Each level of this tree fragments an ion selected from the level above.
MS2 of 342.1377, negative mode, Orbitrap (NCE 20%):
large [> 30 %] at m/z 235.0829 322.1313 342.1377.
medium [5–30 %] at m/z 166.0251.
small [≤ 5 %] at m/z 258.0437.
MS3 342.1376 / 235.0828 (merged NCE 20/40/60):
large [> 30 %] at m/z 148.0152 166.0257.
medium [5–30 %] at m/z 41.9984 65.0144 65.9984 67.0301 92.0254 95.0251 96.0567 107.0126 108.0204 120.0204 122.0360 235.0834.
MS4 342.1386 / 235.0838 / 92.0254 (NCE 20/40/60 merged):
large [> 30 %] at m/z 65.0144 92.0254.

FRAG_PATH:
C14H18F2N5O3-, minus C4H7F2N gives C10H11N4O3-, minus C6H9NO3 gives C4H2N3-
Which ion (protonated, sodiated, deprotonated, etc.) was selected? [M-H]-. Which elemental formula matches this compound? C14H19F2N5O3. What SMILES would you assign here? O=C(Cn1cc(NC(=O)N2CCC(F)(F)C2)cn1)N1CCOCC1.
